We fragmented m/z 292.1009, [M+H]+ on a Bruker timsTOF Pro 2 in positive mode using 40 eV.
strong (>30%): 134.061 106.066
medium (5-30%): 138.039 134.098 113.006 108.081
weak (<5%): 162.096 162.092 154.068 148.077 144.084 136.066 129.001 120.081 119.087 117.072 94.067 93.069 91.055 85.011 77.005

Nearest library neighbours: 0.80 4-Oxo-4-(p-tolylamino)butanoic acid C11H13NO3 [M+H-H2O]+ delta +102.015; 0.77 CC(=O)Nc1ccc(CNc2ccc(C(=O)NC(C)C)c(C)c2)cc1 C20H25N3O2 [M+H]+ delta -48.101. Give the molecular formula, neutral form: C15H17NO3S. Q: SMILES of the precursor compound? Cc1ccccc1NC(=O)C(C)S(=O)c1ccoc1C.
